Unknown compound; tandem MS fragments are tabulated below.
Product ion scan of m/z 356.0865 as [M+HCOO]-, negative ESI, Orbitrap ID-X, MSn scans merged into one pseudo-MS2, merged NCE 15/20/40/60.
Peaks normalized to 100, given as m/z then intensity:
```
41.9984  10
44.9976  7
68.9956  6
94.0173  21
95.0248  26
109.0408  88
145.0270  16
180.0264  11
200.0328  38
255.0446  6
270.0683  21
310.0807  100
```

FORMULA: C14H12F3N3O2
SMILES: C(=O)(NCc1ccccc1C(F)(F)F)c1cnc(OC)nc1
NAME: 2-METHOXY-N-{[2-(TRIFLUOROMETHYL)PHENYL]METHYL}PYRIMIDINE-5-CARBOXAMIDE
